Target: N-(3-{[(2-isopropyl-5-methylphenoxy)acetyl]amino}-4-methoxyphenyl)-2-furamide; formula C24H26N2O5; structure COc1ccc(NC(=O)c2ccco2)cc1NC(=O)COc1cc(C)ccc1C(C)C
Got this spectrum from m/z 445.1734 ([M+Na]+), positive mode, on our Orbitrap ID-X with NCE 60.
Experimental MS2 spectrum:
HIGH, above 30% of base peak:
225.064 / 253.058 / 254.067
